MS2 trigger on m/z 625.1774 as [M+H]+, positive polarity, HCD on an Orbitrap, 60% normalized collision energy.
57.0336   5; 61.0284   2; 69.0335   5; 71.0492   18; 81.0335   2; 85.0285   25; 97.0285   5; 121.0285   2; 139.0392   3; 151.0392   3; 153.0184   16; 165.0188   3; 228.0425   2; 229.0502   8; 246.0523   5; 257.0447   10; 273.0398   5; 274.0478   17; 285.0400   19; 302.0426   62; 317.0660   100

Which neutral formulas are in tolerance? C23H35ClFN6O7PS (+0.5 ppm), C28H36Cl2F2O9 (-0.5 ppm), C28H32O16 (+1.7 ppm); 521 CHNOPSFCl formulas within 5 ppm. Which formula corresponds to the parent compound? C28H32O16. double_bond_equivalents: 13. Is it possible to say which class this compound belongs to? Flavonoid glycosides. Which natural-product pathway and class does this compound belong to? Shikimates and Phenylpropanoids / Flavonoids / Flavonols. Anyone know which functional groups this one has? phenol, alcohol, methoxy, glycoside, benzene ring. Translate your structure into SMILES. COc1cc(-c2oc3cc(O)cc(O)c3c(=O)c2OC2OC(CO)C(O)C(O)C2OC2OC(C)C(O)C(O)C2O)ccc1O. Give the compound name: Isorhamnetin 3-neohesperidoside.
